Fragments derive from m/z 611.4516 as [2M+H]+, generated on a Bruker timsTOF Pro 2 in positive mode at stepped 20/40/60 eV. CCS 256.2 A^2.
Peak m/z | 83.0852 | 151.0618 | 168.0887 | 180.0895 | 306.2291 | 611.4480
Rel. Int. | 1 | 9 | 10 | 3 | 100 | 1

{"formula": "C16H27N5O", "groups": "amide, pyrrolidine", "smiles": "CCCC1(CCC)CCCN1C(=O)c1nc2n(n1)CCCN2"}
